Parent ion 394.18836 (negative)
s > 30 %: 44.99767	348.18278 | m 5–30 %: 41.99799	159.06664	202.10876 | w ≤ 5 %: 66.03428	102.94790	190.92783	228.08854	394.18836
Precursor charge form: [M+HCOO]-
Exact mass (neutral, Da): 349.1903
From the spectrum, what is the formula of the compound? C20H23N5O
Fragment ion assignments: 348.18278 C20H22N5O-, 228.08854 C11H10N5O-, 202.10876 C10H12N5-, 66.03428 C4H4N-, 41.99799 CNO-
Losses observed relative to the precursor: CH2O2 (formic acid from the adduct) to 348.18278
Structure, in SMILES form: CCC(C(=O)NCCNc1ccc(-n2cccc2)nn1)c1ccccc1
Instrument: Orbitrap ID-X
Collision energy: NCE 15/20/60 merged
